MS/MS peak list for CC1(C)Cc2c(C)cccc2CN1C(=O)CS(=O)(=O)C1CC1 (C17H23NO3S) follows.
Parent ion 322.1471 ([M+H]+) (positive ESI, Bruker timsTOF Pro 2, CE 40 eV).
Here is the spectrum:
# m/z|Relative intensity|Annotation
91.0553|5|C7H7+
105.0707|26|C8H9+
115.0549|4|C9H7+
117.0705|19|C9H9+
119.0863|11|C9H11+
129.0703|21|C10H9+
130.0777|10|C10H10+
131.0865|49|C10H11+
143.0869|5|C11H11+
144.0941|45|C11H12+
157.1016|10|C12H13+
159.1178|100|C12H15+
CCS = 173.6
